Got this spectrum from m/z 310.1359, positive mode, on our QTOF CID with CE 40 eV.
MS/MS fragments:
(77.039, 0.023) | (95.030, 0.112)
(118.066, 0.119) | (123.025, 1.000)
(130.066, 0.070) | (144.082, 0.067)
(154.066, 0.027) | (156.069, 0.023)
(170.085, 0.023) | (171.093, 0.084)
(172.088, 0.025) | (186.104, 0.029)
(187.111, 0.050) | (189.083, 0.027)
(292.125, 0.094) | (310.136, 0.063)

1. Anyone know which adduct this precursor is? [M+H]+
2. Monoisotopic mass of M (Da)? 309.1277
3. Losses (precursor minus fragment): H2O (water) to 292.125
4. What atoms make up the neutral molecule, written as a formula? C18H16FN3O
5. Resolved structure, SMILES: Cc1nn(-c2ccccc2)c(C)c1NC(=O)c1ccccc1F
